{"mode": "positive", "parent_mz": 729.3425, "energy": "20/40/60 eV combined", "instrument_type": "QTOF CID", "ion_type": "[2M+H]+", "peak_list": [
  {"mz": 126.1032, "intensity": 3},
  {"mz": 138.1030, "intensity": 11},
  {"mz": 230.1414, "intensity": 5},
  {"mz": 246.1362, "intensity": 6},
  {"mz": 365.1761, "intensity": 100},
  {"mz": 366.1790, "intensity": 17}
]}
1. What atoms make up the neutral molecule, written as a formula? C16H24N6O2S
2. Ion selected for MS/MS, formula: C32H49N12O4S2+
3. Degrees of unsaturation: 8
4. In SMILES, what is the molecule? CC(C)c1nnc(CNc2ccc(S(=O)(=O)N3CCCC3)cn2)n1C
